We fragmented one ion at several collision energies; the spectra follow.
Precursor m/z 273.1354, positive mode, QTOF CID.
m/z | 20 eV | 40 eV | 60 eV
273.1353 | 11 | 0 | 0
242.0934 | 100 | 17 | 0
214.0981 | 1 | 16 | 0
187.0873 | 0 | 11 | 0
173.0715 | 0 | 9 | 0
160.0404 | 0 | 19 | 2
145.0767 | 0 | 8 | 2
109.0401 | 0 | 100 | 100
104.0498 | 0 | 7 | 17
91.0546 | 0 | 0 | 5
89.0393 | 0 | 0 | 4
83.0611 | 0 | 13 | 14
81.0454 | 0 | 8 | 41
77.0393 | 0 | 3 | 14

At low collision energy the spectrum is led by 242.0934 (C13H12N3O2+); at high energy, 109.0401 (C5H5N2O+) takes over.
{"adduct": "[M+H]+", "fragments": "242.0934 C13H12N3O2+, 214.0981 C12H12N3O+, 160.0404 C9H6NO2+, 109.0401 C5H5N2O+, 104.0498 C7H6N+, 83.0611 C4H7N2+, 81.0454 C4H5N2+, 77.0393 C6H5+", "formula": "C14H16N4O2", "smiles": "CNC(=O)c1ccc(C)c(NC(=O)c2cncn2C)c1", "name": "1-methyl-N-[2-methyl-5-(methylcarbamoyl)phenyl]-1H-imidazole-5-carboxamide"}
